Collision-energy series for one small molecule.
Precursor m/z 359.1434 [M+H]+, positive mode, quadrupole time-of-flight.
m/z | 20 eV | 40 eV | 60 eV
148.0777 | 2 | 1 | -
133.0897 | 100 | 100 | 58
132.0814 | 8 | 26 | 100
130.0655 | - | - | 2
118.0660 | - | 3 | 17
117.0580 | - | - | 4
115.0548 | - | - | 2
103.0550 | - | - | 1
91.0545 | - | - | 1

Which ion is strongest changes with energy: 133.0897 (C9H11N+) at the low end, 132.0814 (C9H10N+) at the high end.
Assign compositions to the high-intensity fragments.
133.0897 C9H11N+; 132.0814 C9H10N+; 118.0660 C8H8N+
Which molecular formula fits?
C19H22N2O3S
Best-matching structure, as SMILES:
CC(C)C(=O)Nc1ccc(S(=O)(=O)N2CCCc3ccccc32)cc1
